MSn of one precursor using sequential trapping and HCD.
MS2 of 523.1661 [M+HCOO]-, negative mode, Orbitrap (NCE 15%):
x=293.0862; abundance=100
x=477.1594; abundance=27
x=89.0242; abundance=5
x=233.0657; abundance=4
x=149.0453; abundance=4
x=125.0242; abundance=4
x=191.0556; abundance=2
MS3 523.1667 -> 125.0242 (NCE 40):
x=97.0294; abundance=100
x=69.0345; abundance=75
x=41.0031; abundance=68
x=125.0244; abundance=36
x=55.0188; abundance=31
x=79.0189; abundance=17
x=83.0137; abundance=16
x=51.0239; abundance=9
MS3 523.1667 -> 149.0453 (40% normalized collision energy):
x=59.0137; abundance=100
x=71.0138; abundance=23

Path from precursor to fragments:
C21H31O15- -(C15H26O12)-> C6H5O3-
C21H31O15- -(C16H22O10)-> C5H9O5-
Q: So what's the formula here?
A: C20H30O13
Q: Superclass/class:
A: Organooxygen compounds / Carbohydrates and carbohydrate conjugates
Q: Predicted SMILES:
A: COc1cc(OC2OC(COC3OCC(O)(CO)C3O)C(O)C(O)C2O)cc(OC)c1OC
Q: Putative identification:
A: Kelampayoside A
